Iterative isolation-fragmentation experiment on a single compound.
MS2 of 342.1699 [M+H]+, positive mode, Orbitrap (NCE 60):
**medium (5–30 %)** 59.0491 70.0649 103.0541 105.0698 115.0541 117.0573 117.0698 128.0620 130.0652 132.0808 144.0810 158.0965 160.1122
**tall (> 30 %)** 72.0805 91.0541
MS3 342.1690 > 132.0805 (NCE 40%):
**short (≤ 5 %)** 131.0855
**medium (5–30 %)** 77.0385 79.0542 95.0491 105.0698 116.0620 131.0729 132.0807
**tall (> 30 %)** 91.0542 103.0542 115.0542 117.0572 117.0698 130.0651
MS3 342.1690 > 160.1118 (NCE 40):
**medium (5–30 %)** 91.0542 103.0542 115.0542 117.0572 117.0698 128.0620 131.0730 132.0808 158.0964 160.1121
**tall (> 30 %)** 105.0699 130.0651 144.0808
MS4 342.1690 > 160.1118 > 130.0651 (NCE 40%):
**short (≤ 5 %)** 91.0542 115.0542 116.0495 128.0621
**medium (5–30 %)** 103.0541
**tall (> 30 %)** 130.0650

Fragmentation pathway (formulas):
C20H24NO4+ -(C11H14O4)-> C9H10N+
C20H24NO4+ -(C9H10O4)-> C11H14N+ -(C2H6)-> C9H8N+
Assigned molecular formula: C20H23NO4. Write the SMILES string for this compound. c1ccccc1C1CN(CCOc2cccc(C(=O)O)c2)CC(C)O1.
